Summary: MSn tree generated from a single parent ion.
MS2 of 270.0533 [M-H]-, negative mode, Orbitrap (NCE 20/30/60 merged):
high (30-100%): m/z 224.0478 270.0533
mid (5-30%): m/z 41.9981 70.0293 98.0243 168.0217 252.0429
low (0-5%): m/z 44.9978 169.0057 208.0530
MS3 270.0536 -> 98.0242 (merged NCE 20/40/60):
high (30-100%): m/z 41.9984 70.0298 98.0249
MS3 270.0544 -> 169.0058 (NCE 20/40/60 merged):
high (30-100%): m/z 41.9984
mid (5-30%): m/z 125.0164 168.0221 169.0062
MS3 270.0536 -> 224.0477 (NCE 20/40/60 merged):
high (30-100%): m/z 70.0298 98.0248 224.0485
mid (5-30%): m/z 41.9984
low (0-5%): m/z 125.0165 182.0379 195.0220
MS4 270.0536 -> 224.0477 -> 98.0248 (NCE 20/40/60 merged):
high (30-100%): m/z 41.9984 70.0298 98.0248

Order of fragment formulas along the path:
C12H13ClNO4- -(C8H9ClO2)-> C4H4NO2-
C12H13ClNO4- -(CH2O2)-> C11H11ClNO2- -(C7H7Cl)-> C4H4NO2-
Formula: C12H14ClNO4
Smiles: Cc1ccc(C(=O)NCC(C)(O)C(=O)O)cc1Cl
